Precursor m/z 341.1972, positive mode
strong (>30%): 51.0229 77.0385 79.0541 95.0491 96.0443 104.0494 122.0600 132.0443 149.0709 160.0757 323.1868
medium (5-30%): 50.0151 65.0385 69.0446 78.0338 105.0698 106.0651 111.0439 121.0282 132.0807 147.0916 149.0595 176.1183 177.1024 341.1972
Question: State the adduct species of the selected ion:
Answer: [M+H]+
Question: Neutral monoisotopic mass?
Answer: 340.1899
Question: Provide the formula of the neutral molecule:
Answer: C19H24N4O2
Question: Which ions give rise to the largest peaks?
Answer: 323.1868 C19H23N4O+, 132.0443 C8H6NO+, 104.0494 C7H6N+, 77.0385 C6H5+, 51.0229 C4H3+
Question: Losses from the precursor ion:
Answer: H2O (water) to 323.1868
Question: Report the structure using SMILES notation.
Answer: O=C(NC1CC(Cn2cccn2)CC1O)c1ccc(C2CCC2)nc1
Question: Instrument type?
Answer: Orbitrap ID-X, MSn scans merged into one pseudo-MS2
Question: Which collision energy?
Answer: NCE 20/30/40/60 merged
